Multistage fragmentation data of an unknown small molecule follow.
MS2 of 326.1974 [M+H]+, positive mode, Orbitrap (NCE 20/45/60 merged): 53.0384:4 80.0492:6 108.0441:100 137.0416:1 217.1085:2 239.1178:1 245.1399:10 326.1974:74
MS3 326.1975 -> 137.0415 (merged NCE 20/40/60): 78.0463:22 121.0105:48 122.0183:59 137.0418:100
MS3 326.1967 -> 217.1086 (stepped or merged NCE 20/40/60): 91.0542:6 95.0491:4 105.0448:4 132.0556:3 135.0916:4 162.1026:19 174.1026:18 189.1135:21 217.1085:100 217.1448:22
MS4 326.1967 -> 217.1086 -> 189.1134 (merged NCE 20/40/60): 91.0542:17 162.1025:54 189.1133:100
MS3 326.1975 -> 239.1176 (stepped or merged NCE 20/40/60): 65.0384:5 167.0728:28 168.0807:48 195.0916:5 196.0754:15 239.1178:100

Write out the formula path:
C18H24N5O+ -(C7H11N)-> C11H13N4O+ -(CO)-> C10H13N4+
Which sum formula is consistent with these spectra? C18H23N5O. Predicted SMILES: Cn1cccc1C(=O)N1CCN(c2cc3c(nn2)CCCC3)CC1.
